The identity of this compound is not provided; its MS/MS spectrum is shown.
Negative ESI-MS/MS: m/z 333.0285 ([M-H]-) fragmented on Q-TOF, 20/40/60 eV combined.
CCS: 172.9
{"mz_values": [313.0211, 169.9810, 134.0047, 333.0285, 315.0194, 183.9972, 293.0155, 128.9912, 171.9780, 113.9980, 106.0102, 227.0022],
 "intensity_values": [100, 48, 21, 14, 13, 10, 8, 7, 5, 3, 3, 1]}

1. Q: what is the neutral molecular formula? C13H13ClF2N2O2S
2. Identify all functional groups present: amide; thioether; benzene ring; aryl fluoride; aryl chloride
3. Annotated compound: N'-(4-chloro-2,6-difluorophenyl)-N-methyl-N-(thiolan-3-yl)ethanediamide
4. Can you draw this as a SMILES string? C1SCCC1N(C)C(=O)C(=O)Nc1c(F)cc(Cl)cc1F
